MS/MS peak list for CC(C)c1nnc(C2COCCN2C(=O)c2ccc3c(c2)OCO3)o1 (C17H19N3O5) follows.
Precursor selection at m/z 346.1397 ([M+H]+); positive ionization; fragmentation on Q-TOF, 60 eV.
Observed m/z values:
149.024 98 C8H5O3+
121.029 100 C7H5O2+
65.039 14 C5H5+
Ion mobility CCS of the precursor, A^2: 181.8
